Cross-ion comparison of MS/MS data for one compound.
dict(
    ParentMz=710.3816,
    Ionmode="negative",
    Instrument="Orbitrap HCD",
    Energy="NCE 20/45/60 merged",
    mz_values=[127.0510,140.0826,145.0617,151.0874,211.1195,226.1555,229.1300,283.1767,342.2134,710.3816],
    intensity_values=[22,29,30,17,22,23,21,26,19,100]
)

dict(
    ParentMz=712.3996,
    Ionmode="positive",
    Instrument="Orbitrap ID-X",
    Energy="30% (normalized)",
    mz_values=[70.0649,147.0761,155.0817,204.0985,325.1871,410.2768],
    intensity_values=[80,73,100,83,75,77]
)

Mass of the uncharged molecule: 711.3889 from 710.3816 as [M-H]-, 711.3923 from 712.3996 as [M+H]+.
FORMULA	C31H53N9O10
FRAGMENTS	from the [M-H]- precursor, 226.1555 C11H20N3O2-, 211.1195 C9H15N4O2-, 145.0617 C5H9N2O3-, 140.0826 C6H10N3O-, 127.0510 C5H7N2O2-
SMILES	CCC(C)C(NC(=O)CNC(=O)C(CC(C)C)NC(=O)C1CCCN1C(=O)CN)C(=O)NC(C)C(=O)NCC(=O)NC(CCC(N)=O)C(=O)O
NAME	Gplgiagq
